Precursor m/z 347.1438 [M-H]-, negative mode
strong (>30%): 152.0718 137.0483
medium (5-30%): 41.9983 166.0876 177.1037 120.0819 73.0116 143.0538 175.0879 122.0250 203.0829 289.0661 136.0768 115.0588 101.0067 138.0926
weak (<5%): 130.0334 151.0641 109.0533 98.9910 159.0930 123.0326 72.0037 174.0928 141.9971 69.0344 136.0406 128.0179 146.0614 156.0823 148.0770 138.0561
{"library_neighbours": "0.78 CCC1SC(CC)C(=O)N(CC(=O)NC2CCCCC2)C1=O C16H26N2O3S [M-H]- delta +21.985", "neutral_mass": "348.1508", "formula": "C18H24N2O3S", "groups": "amide; imide; thioether; benzene ring", "smiles": "CCC1SC(CC)C(=O)N(CC(=O)Nc2cccc(C)c2C)C1=O", "instrument": "Orbitrap ID-X", "collision_energy": "NCE 60"}
